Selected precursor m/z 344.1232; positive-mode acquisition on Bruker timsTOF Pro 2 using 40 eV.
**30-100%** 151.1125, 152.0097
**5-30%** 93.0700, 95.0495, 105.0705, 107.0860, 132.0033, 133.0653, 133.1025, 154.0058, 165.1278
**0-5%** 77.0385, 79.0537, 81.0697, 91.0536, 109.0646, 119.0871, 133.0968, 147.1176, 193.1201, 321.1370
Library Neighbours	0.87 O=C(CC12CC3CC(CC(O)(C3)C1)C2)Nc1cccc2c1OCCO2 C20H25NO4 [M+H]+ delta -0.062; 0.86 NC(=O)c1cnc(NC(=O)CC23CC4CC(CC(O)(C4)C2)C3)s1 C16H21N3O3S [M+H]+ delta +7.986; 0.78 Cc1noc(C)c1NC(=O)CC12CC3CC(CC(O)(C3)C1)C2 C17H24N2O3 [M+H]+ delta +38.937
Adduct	[M+H]+
Formula	C15H19F2N3O2S
Fragments	165.1278 C11H17O+, 152.0097 C3H4F2N3S+, 107.0860 C8H11+, 95.0495 C6H7O+, 93.0700 C7H9+, 77.0385 C6H5+
Groups	amide; alcohol
Smiles	O=C(CC12CC3CC(CC(O)(C3)C1)C2)Nc1nnc(C(F)F)s1
